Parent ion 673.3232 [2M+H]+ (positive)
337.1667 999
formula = C19H20N4O2
fragments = 337.1667 C19H21N4O2+
rdbe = 12
instrument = Bruker timsTOF Pro 2
collision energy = 20 eV
ccs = 250.6
